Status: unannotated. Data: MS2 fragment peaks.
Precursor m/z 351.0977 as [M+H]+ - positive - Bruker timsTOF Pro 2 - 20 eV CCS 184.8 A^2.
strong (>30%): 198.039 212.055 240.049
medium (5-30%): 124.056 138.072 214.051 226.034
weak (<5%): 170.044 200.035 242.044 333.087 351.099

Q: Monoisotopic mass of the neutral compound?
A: 350.0901
Q: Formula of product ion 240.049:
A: C11H11FNO2S+
Q: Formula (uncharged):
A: C17H16F2N2O2S
Q: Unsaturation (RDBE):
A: 10
Q: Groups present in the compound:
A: amide; thioether; benzene ring; aryl fluoride
Q: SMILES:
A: c1(F)cc(NC(=O)CSCC(=O)Nc2ccccc2F)ccc1C
